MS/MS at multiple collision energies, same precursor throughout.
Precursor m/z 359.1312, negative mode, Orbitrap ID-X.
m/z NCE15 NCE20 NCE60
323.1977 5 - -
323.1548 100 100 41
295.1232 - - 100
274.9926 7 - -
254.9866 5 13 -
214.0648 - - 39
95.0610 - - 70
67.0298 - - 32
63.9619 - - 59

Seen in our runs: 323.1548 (C15H23N4O2S-) tops the low-energy scan, 295.1232 (C13H19N4O2S-) tops the high-energy scan.
Adduct	[M+Cl]-
Fragments	323.1548 C15H23N4O2S-, 295.1232 C13H19N4O2S-, 95.0610 C5H7N2-, 67.0298 C3H3N2-, 63.9619 O2S-
Formula	C15H24N4O2S
Smiles	N1CCC(NS(=O)(=O)c2ccnn2CC2CCC2)C12CCC2
